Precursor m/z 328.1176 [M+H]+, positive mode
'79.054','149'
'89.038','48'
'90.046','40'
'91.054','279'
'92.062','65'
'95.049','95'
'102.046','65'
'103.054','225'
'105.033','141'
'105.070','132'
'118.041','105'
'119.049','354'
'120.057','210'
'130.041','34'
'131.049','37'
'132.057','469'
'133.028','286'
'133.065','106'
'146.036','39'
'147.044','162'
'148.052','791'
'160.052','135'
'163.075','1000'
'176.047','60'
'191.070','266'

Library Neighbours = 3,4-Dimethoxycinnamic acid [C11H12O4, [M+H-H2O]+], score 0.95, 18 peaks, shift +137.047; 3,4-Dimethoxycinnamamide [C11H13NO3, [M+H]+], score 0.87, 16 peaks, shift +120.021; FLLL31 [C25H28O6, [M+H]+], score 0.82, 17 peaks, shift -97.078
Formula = C18H17NO5
Fragments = 191.070 C11H11O3+, 163.075 C10H11O2+, 148.052 C9H8O2+, 133.028 C8H5O2+, 132.057 C9H8O+, 119.049 C8H7O+, 103.054 C8H7+, 91.054 C7H7+
Diagnostic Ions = 147.044 = coumaroyl acylium; 105.033 = benzoyl; 91.054 = benzyl/tropylium
Class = Cinnamic acid amides
Groups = carboxylic acid, amide, methoxy, benzene ring
Smiles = COc1ccc(C=CC(=O)Nc2ccccc2C(=O)O)cc1OC
Name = tranilast
Instrument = Orbitrap ID-X
Collision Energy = NCE 60%
